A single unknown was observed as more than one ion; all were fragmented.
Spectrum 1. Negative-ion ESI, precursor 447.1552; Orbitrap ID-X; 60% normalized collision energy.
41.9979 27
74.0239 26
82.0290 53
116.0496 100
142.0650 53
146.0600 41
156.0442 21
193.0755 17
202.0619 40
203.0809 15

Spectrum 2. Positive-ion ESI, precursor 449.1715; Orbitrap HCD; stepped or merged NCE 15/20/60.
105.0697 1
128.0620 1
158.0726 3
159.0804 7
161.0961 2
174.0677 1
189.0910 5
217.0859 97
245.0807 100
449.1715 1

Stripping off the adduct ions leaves 448.1625 from 447.1552 as [M-H]-, 448.1642 from 449.1715 as [M+H]+.
Question: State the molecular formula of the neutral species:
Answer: C25H24N2O6
Question: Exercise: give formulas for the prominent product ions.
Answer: from the [M+H]+ precursor, 245.0807 C14H13O4+; 217.0859 C13H13O3+; 189.0910 C12H13O2+; 159.0804 C11H11O+
Question: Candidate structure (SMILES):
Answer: COc1cc(C)cc2oc(=O)c(CC(=O)NC(Cc3c[nH]c4ccccc34)C(=O)O)c(C)c12
Question: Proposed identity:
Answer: EiM07-29535
